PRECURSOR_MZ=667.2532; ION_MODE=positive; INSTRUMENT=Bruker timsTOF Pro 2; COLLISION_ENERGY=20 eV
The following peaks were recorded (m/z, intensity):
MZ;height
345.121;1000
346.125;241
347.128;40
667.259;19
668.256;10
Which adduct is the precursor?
[2M+Na]+
Neutral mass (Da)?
322.1317
Proposed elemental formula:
C19H18N2O3
Fragment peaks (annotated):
345.121 C19H18N2NaO3+
